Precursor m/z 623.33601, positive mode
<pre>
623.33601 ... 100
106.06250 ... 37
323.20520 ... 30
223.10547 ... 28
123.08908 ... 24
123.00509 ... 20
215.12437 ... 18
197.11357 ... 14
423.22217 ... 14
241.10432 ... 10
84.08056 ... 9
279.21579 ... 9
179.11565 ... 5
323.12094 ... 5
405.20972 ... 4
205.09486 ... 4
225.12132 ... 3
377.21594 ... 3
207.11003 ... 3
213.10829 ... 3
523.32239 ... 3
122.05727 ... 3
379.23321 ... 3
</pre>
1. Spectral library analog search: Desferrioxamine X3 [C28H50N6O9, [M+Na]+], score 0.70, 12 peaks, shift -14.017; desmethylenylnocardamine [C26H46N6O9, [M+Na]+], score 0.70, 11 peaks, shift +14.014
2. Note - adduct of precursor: [M+Na]+
3. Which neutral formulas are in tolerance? C31H53F5OS2 (+1.6 ppm), C27H48N6O9 (-2.5 ppm), C28H54F2N2O5S2 (+4.3 ppm); 147 CHNOPSFCl formulas within 5 ppm
4. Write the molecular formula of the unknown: C27H48N6O9
5. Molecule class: Macrolactams
6. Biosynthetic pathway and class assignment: Amino acids and Peptides > Oligopeptides > Cyclic peptides
7. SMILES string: O=C1CCC(=O)N(O)CCCCCNC(=O)CCC(=O)N(O)CCCCCNC(=O)CCC(=O)N(O)CCCCCN1
8. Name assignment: Nocardamine
9. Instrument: Orbitrap ID-X
10. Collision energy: merged NCE 20/45/60
